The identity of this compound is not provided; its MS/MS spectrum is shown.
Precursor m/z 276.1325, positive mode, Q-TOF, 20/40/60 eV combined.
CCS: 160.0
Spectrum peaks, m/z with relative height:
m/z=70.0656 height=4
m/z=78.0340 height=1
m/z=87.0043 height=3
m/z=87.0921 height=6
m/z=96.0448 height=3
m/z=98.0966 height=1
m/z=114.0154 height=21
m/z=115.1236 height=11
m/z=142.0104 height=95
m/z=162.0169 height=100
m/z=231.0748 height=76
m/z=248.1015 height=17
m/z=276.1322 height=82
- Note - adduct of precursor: [M+H]+
- Composition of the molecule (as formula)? C12H16F3N3O
- Deduced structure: CN(C)C1CCN(C(=O)c2c[nH]c(C(F)(F)F)c2)C1
- Name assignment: N,N-dimethyl-1-[5-(trifluoromethyl)-1H-pyrrole-3-carbonyl]pyrrolidin-3-amine
